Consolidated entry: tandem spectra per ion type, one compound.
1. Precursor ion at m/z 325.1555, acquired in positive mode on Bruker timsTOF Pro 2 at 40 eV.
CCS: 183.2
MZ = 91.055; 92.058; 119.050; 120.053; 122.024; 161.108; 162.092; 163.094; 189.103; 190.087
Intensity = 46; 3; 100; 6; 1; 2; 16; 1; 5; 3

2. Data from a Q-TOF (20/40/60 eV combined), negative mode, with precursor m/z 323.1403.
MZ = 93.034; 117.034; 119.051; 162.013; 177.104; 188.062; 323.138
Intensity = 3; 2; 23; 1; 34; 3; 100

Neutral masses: 324.1482 from 325.1555 as [M+H]+, 324.1476 from 323.1403 as [M-H]-.
Formula: C19H20N2O3
Fragments: from the [M+H]+ precursor, 189.103 C11H13N2O+, 162.092 C10H12NO+, 119.050 C8H7O+, 91.055 C7H7+
Smiles: Cc1cccc(C(=O)NCCNC(=O)C2COc3ccccc32)c1
